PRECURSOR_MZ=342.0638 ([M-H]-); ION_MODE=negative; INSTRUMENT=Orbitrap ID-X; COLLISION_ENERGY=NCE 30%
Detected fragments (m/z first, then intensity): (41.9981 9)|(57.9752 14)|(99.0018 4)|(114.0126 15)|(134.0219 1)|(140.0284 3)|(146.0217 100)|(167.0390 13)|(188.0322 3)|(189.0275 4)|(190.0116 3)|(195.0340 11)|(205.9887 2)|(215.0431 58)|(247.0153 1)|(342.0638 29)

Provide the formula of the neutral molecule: C13H12F3N5OS. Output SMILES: c1(C(=O)NC2CN(c3nnc(C)s3)C2)ccc(C(F)(F)F)nc1. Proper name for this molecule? N-[1-(5-Methyl-1,3,4-thiadiazol-2-yl)azetidin-3-yl]-6-(trifluoromethyl)pyridine-3-carboxamide.
